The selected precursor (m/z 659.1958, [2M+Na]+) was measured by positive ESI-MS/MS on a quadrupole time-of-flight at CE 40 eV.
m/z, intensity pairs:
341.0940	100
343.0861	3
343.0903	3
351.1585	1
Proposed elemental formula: C16H18N2O3S
Ion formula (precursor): C32H36N4NaO6S2+
